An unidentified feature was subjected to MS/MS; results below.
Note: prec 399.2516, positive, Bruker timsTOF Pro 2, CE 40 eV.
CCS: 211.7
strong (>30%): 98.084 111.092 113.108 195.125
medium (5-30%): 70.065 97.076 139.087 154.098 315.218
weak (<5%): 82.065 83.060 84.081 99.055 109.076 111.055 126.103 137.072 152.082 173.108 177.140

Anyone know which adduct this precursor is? [M+H]+
Which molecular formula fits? C21H30N6O2
Inferred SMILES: Cc1cccc(N2CCN(C(=O)CN3CCN(Cc4nc(C)no4)CC3)CC2)c1
